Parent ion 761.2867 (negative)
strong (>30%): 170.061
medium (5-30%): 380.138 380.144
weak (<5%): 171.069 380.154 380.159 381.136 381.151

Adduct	[2M-H]-
Neutral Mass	381.1477
Formula	C24H19N3O2
Fragments	170.061 C11H8NO-
Smiles	c1ccc(C(=O)NCc2ccc(NC(=O)c3ccncc3)cc2)c2ccccc12
Name	N-(4-{[(naphthalen-1-yl)formamido]methyl}phenyl)pyridine-4-carboxamide
Instrument	Bruker timsTOF Pro 2
Collision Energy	60 eV
Ccs	275.0
